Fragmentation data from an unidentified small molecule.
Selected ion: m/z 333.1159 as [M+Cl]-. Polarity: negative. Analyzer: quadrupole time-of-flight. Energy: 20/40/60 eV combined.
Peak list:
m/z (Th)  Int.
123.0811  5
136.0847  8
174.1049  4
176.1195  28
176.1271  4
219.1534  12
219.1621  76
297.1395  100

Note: [M+Cl]- assumed; M = 333.1159 - 34.9694 = 298.1465 Da.
Taking C13H22N4O2S from the 27 candidates at 10 ppm (+0.5 ppm error, RDBE 5).
Fragments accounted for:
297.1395 C13H21N4O2S-, loss of hydrogen chloride (ClH)
219.1621 C12H19N4-, loss of CH3ClO2S
176.1195 C10H14N3-, loss of C3H8ClNO2S
Substructure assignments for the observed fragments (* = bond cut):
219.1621 *N1CC(c2nc(C(C)C)n[nH]2)C(C2CC2)C1
176.1195 *C(c1nc(C(C)C)n[nH]1)C(*)C1CC1
Spectrum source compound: C1CC1C1CN(S(C)(=O)=O)CC1c1nc(C(C)C)n[nH]1, C13H22N4O2S.
